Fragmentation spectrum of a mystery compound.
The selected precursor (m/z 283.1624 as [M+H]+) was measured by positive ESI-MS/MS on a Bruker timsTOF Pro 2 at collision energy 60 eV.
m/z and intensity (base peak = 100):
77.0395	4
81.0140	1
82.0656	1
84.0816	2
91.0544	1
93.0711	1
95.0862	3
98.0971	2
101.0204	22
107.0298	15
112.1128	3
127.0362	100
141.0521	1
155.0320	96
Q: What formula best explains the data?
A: C15H20F2N2O
Q: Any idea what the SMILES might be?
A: C1(C)CCCN(C(=O)c2cc(F)c(C)cc2F)C1CN
Q: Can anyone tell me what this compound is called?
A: 1-[1-(2,5-difluoro-4-methylbenzoyl)-3-methylpiperidin-2-yl]methanamine
